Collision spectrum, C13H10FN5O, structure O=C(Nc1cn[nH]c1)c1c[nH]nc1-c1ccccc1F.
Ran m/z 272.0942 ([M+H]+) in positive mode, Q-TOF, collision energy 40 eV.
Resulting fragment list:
mz=189.047 relInt=1000
mz=162.036 relInt=285
mz=133.046 relInt=98
mz=134.041 relInt=83
mz=146.040 relInt=27
mz=107.030 relInt=23
